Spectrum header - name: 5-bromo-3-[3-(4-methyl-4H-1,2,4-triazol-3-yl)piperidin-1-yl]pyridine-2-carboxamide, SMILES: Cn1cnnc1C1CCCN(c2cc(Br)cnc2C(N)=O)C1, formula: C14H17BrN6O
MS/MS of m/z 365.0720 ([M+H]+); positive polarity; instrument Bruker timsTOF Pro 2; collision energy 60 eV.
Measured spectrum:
69.045|2.9%  84.056|5.5% [C3H6N3+]  110.072|100.0% [C5H8N3+]  121.063|2.4%  130.052|2.1%  134.073|4.1% [C7H8N3+]  136.087|16.5% [C7H10N3+]  150.103|3.2% [C8H12N3+]  155.945|3.0% [C5H3BrN+]  157.078|3.2%  168.069|11.5%  208.972|11.1% [C8H6BrN2+]  237.003|2.7% [C10H10BrN2+]  246.985|5.2% [C11H8BrN2+]  264.998|3.3% [C11H10BrN2O+]  266.996|4.2%  292.019|4.3% [C11H11BrN5+]  294.021|2.5%
Ion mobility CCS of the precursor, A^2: 173.2
